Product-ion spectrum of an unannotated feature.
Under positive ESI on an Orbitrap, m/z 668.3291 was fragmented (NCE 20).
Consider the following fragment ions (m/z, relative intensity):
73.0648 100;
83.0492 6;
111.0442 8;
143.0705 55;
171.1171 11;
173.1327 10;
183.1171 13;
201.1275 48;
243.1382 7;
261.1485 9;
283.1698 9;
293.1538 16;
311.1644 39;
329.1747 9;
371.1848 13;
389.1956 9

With [M+NH4]+ as the ion type, we get M = 668.3291 - 18.0338 = 650.2953.
Accurate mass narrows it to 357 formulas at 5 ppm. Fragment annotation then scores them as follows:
C30H38F4N8O4 +0.1 ppm, 100%
C34H42N4O9 +0.1 ppm, 100%
C29H47N8O3PS2 +0.4 ppm, 100%
C40H40F2N2O4 -0.5 ppm, 100%
C33H46O13 +2.2 ppm, 100%
Candidate C33H46O13 preferred (+2.2 ppm, RDBE 11); candidates such as C34H42N4O9 achieve the same coverage only with more heteroatom kinds.
So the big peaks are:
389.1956 C22H29O6+, loss of C11H21NO7
371.1848 C22H27O5+, loss of C11H23NO8
329.1747 C20H25O4+, loss of C13H25NO9
261.1485 C16H21O3+, loss of C17H29NO10
143.0705 C7H11O3+, loss of C26H39NO10
111.0442 C6H7O2+, loss of C27H43NO11
73.0648 C4H9O+, loss of C29H41NO12
The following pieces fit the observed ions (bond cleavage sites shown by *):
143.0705 *C(=O)C(C)(CC)OC(C)=O
111.0442 *C1CC2C=COC2O1
73.0648 *OC(*)(C)CC
Predicted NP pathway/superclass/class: Terpenoids / Diterpenoids / Colensane and Clerodane diterpenoids
Where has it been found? Volkameria inermis
The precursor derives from Clerodendrin b acetate (C33H46O13), SMILES CCC(C)(OC(C)=O)C(=O)OC1C(OC(C)=O)CC2C(C)(C3CC4C=COC4O3)C(C)CC(OC(C)=O)C2(COC(C)=O)C12CO2.
